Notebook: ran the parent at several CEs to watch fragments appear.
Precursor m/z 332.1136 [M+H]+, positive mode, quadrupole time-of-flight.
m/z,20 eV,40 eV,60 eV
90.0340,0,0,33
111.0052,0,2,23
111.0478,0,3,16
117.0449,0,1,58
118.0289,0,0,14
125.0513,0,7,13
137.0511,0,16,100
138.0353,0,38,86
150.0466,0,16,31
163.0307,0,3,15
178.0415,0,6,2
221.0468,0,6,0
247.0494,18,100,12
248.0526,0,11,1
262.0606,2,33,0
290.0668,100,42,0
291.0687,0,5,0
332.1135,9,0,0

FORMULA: C13H13F4N5O
SMILES: CC(C)n1nnnc1-c1ccc(NC(=O)CC(F)(F)F)cc1F
